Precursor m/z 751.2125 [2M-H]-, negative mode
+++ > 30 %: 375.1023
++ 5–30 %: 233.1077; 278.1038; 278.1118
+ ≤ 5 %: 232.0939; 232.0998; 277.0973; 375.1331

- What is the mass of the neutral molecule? 376.1093
- Molecular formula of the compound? C18H20N2O5S
- Which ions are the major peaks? 375.1023 C18H19N2O5S-; 278.1038 C14H16NO5-
- Ring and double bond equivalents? 10
- Enter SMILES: COc1cc(C(=O)N2CCC(C(=O)O)CC2)ccc1OCc1cscn1
- MS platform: Bruker timsTOF Pro 2
- Energy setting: 40 eV
- Collision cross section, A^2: 262.5
